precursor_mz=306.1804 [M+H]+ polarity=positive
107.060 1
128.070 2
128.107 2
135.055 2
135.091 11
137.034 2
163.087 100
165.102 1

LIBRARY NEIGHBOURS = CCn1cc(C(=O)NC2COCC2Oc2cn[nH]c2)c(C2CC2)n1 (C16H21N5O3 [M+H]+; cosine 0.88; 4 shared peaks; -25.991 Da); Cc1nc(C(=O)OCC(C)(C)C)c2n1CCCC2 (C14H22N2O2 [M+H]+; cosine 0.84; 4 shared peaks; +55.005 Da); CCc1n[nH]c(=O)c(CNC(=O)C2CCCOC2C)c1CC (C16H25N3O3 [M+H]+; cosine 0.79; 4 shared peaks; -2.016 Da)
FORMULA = C16H23N3O3
FRAGMENTS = 163.087 C9H11N2O+, 135.091 C8H11N2+
SMILES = CCn1cc(C(=O)N2CCCCC2CC(=O)O)c(C2CC2)n1
INSTRUMENT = Orbitrap ID-X
COLLISION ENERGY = NCE 30%
